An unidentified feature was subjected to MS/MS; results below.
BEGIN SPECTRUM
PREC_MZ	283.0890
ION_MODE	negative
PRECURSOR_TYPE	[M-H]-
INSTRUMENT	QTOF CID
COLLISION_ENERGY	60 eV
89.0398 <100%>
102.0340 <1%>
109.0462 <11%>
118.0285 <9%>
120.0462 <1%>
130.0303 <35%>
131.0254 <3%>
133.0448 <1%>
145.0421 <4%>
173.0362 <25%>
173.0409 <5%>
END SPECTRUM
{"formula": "C16H13FN2O2", "smiles": "Cc1ccc(C(=O)Nc2ccc3c(c2)CC(=O)N3)cc1F", "name": "3-fluoro-4-methyl-N-(2-oxo-2,3-dihydro-1H-indol-5-yl)benzamide"}
